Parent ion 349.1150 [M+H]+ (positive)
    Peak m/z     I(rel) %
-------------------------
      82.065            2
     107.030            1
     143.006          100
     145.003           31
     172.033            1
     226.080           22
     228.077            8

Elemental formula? C15H22ClFN2O2S
Fragment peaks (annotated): 226.080 C12H14ClFN+, 143.006 C7H5ClF+
Groups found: tertiary amine; sulfonamide; benzene ring; piperidine; aryl fluoride; aryl chloride
Propose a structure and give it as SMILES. CCCS(=O)(=O)NC1CCN(Cc2cccc(Cl)c2F)CC1
MS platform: Bruker timsTOF Pro 2
Which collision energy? 40 eV
Collision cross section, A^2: 176.5
